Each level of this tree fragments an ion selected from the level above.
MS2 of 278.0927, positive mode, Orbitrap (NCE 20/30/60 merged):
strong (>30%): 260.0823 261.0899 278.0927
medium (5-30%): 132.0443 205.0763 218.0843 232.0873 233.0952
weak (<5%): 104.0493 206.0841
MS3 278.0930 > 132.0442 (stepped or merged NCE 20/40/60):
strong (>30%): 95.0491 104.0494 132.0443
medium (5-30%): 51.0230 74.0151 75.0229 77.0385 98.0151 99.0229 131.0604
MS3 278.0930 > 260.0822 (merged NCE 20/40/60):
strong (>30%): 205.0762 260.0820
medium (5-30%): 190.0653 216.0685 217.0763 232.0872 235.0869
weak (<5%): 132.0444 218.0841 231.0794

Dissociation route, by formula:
C16H12N3O2+ -(C8H6N2O)-> C8H6NO+
C16H12N3O2+ -(H2O)-> C16H10N3O+
Which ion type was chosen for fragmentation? [M+H]+. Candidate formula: C16H11N3O2. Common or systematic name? INDIRUBIN-3'-MONOXIME. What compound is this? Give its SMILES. O=Nc1c(-c2c(O)[nH]c3ccccc23)[nH]c2ccccc12.
